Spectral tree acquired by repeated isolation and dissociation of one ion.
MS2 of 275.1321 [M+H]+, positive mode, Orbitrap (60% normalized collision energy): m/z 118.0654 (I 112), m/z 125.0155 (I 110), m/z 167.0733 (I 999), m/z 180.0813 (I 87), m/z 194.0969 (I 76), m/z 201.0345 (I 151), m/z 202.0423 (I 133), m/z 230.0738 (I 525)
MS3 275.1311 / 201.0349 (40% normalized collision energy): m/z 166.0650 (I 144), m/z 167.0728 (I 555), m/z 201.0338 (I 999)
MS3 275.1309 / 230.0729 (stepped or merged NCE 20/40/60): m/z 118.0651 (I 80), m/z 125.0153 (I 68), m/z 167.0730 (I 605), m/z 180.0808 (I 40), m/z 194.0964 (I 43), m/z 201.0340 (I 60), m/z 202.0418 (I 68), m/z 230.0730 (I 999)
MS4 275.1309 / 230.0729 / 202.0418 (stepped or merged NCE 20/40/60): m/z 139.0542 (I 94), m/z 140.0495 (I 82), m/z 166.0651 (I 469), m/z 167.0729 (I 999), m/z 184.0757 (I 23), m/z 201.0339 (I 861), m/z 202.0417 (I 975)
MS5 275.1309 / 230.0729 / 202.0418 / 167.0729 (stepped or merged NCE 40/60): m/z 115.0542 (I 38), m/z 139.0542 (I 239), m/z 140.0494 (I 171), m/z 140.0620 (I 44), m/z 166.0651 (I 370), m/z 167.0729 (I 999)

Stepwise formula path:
C16H20ClN2+, minus C4H12N gives C12H8ClN+
C16H20ClN2+, minus C2H7N gives C14H13ClN+, minus C2H4 gives C12H9ClN+, minus Cl gives C12H9N+
Q: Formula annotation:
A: C16H19ClN2
Q: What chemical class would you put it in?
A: Pheniramines
Q: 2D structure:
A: CN(C)CCC(c1ccc(Cl)cc1)c1ccccn1
Q: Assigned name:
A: Dexchlorpheniramine
